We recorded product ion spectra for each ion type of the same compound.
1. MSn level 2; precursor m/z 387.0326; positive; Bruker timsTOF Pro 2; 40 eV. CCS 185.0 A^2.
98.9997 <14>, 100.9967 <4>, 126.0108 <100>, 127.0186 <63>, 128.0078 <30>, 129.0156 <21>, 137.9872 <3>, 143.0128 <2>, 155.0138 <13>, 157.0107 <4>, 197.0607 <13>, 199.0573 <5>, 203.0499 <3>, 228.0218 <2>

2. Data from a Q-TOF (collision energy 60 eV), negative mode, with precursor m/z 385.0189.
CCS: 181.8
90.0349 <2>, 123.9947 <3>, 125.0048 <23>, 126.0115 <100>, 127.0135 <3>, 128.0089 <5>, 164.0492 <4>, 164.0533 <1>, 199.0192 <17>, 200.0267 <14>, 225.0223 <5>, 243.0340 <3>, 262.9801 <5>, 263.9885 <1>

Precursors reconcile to 386.0253 from 387.0326 as [M+H]+, 386.0262 from 385.0189 as [M-H]-.
Q: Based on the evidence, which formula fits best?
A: C16H16Cl2N2O3S
Q: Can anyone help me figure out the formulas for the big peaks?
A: from the [M+H]+ precursor, 126.0108 C6H5ClN+
Q: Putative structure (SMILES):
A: CC(C)NC(=O)c1ccc(Cl)c(S(=O)(=O)Nc2ccc(Cl)cc2)c1
